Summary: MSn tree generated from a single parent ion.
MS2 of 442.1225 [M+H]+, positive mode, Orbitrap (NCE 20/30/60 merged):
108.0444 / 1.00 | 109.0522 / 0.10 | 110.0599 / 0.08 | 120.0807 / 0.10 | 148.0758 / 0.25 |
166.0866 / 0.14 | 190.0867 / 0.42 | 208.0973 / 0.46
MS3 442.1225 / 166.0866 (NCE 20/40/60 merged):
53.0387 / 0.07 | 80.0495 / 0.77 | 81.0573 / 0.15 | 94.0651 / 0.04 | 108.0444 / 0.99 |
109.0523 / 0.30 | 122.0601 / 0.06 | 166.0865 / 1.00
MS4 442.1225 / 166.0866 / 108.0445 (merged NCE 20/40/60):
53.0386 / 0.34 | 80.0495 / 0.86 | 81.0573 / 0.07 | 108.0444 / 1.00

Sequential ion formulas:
C19H19F3N3O6+, minus C10H7F3N2O4 gives C9H12NO2+, minus C3H6O gives C6H6NO+
Neutral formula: C19H18F3N3O6. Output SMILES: c1(NC(C)=O)ccc(OCC(C)(O)C(=O)Nc2ccc([N+](=O)[O-])c(C(F)(F)F)c2)cc1. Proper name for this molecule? Andarine.
